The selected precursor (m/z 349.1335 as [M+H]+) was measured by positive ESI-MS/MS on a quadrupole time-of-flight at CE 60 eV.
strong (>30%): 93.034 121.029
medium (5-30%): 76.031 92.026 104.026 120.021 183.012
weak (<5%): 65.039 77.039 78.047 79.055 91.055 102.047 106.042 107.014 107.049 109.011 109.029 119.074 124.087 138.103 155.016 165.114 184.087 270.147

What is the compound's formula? C16H20N4O3S
Proposed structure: O=S(C)(=O)c1ccc(C(=O)N2CCn3c(nnc3C(C)C)C2)cc1
